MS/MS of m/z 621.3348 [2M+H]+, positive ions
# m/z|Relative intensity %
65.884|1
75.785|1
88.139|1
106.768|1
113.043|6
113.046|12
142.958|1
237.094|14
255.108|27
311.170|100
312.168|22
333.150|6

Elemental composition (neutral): C14H22N4O4
What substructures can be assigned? carboxylic acid, amide
SMILES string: CC(C)(C)n1cnc(C(=O)NC2(CC(=O)O)CCCOC2)n1
Compound: 2-[3-(1-tert-butyl-1H-1,2,4-triazole-3-amido)oxan-3-yl]acetic acid
MS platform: Bruker timsTOF Pro 2
Collision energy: stepped 20/40/60 eV
Collision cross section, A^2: 236.8
